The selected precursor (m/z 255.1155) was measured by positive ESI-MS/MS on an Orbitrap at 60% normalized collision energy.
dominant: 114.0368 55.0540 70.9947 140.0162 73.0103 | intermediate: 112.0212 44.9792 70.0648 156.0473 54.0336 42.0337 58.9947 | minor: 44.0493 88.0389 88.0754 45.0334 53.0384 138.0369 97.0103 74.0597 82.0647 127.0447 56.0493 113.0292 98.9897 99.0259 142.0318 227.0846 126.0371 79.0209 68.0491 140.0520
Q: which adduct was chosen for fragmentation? [M+H]+. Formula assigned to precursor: C12H19N2O2S+. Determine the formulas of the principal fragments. 140.0162 C6H6NOS+, 114.0368 C5H8NS+, 112.0212 C5H6NS+, 70.0648 C4H8N+, 55.0540 C4H7+. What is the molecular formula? C12H18N2O2S. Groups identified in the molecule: amide, alcohol, thiazole. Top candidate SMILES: Cc1nc(C)c(C(=O)N(CCO)C2CCC2)s1.
